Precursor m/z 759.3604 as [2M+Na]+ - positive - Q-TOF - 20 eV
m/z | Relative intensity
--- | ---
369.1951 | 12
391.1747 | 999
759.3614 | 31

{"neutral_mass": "368.1848", "formula": "C20H24N4O3"}
